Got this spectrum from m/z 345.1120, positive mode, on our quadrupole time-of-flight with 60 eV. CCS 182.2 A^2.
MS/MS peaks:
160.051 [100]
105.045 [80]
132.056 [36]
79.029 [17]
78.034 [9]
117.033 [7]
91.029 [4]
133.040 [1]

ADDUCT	[M+H]+
FORMULA	C17H17ClN4O2
SMILES	Cc1nn2cccnc2c1C(=O)NCC(C)Oc1ccc(Cl)cc1
